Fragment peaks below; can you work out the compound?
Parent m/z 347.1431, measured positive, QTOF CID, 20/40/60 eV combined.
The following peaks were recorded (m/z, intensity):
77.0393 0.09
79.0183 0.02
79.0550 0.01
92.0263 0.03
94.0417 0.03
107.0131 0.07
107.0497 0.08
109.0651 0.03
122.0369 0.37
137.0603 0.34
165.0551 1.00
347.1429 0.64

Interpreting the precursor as [M+H]+ gives M = 347.1431 - 1.0073, i.e. 346.1358 Da.
Taking C18H22N2O3S from the 79 candidates at 10 ppm (+2.1 ppm error, RDBE 9).
Fragment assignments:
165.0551 C9H9O3+, loss of C9H14N2S
137.0603 C8H9O2+, loss of C10H14N2OS
122.0369 C7H6O2+, loss of C11H17N2OS
107.0497 C7H7O+, loss of C11H16N2O2S
92.0263 C6H4O+, loss of C12H19N2O2S
77.0393 C6H5+, loss of C12H18N2O3S; phenyl
Suggested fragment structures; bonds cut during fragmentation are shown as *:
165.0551 *C(=O)c1cc(OC)cc(OC)c1
137.0603 *c1cc(OC)cc(OC)c1
These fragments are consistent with 1-(3,5-dimethoxybenzoyl)-4-(4-methyl-1,3-thiazol-2-yl)piperidine, C18H22N2O3S (O=C(c1cc(OC)cc(OC)c1)N1CCC(c2nc(C)cs2)CC1).
